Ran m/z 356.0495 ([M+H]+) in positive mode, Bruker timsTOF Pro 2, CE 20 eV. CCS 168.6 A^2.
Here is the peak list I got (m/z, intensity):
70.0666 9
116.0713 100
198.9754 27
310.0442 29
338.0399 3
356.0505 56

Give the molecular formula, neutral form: C15H18BrNO4. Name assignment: (2R)-1-[3-(3-bromo-4-methoxyphenyl)propanoyl]pyrrolidine-2-carboxylic acid. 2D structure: COc1ccc(CCC(=O)N2CCCC2C(=O)O)cc1Br.
